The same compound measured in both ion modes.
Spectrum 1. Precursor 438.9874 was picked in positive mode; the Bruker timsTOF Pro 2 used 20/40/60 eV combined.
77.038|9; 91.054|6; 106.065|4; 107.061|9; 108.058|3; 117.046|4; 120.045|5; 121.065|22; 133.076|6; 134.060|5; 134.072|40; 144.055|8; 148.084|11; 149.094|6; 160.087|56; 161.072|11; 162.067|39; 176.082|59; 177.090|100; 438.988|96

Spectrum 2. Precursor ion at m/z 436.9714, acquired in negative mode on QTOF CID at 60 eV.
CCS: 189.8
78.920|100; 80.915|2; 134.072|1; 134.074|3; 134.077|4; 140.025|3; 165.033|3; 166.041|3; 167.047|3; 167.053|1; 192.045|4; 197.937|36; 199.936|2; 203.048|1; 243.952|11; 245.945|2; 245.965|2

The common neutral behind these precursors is 437.9801 from 438.9874 as [M+H]+; 437.9787 from 436.9714 as [M-H]-.
1. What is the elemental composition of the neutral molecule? C16H12BrFN4O3S
2. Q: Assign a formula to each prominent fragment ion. from the [M+H]+ precursor, 176.082 C9H10N3O+, 162.067 C8H8N3O+, 160.087 C9H10N3+, 134.072 C7H8N3+, 77.038 C6H5+
3. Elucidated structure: Fc1cc(C#N)c(Br)cc1S(=O)(=O)Nc1[nH]nc(-c2ccc(C)o2)c1C
